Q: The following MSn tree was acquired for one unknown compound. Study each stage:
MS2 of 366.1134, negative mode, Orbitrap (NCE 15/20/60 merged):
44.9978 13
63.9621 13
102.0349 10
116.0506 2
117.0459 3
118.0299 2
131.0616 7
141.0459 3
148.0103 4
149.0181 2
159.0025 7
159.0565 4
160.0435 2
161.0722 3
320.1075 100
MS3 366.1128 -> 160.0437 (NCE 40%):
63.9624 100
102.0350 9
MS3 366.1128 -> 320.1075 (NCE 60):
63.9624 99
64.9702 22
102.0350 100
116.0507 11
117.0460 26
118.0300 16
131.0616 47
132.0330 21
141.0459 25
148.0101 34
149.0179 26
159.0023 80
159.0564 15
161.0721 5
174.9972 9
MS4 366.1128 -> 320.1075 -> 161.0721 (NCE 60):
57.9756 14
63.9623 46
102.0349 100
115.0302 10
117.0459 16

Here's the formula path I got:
C16H20N3O5S- -(C10H10N2O3)-> C6H10NO2S-
C16H20N3O5S- -(CH2O2)-> C15H18N3O3S- -(C6H9NO2S)-> C9H9N2O-
1. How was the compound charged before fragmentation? [M+HCOO]-
2. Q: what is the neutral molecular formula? C15H19N3O3S
3. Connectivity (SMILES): C(#N)c1ccc(S(=O)(=O)N2CCCC3CC32)c(NCCO)c1
